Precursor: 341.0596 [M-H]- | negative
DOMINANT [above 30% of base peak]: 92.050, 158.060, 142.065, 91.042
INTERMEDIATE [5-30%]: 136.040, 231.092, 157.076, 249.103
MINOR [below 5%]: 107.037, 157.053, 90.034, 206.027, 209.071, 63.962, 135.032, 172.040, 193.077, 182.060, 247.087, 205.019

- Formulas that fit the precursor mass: C12H21Cl2N2O3P (+0.6 ppm), C18H7FN6O (+1.0 ppm), C17H14N2O4S (-1.6 ppm), C11H19ClF4O3S (-3.2 ppm), C9H13ClF2N6O4 (+4.1 ppm); 58 CHNOPSFCl formulas within 5 ppm
- Molecular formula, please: C17H14N2O4S
- Major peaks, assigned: 142.065 C10H8N-, 92.050 C6H6N-, 91.042 C6H5N-
- What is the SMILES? Cc1cc(S(=O)(=O)Nc2cccc(C(=O)O)c2)c2ncccc2c1
- What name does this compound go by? 3-(6-methylquinoline-8-sulfonamido)benzoic acid
- MS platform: Orbitrap ID-X
- Energy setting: NCE 60
